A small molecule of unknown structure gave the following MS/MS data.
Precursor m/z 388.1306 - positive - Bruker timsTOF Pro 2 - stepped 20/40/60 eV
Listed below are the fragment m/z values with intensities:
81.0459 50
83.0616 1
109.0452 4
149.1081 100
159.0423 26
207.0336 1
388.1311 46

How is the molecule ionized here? [M+H]+. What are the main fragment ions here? 159.0423 C8H6F3+; 109.0452 C7H6F+. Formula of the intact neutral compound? C17H20F3N3O2S. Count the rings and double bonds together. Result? 8. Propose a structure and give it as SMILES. O=S(=O)(Cc1cccc(C(F)(F)F)c1)NCc1ccn(C2CCCC2)n1. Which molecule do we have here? N-[(1-cyclopentyl-1H-pyrazol-3-yl)methyl]-1-[3-(trifluoromethyl)phenyl]methanesulfonamide.
